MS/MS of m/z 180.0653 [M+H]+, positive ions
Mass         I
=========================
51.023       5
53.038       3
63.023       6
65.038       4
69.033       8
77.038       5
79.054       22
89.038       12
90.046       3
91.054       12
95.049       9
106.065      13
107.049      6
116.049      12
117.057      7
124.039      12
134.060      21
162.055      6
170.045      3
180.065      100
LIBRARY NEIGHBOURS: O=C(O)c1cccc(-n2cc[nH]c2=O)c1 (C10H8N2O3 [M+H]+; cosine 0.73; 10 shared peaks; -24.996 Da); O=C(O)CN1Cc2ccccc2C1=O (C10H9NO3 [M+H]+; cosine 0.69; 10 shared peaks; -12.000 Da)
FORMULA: C9H9NO3
FRAGMENTS: 162.055 C9H8NO2+, 134.060 C8H8NO+, 124.039 C6H6NO2+, 117.057 C8H7N+, 116.049 C8H6N+, 106.065 C7H8N+
GROUPS: carboxylic acid, pyridine
SMILES: C1CC1c1cc(C(=O)O)cc(=O)[nH]1
NAME: 6-cyclopropyl-2-oxo-1,2-dihydropyridine-4-carboxylic acid
INSTRUMENT: Orbitrap ID-X, MSn scans merged into one pseudo-MS2
COLLISION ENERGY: merged NCE 20/40/45/60
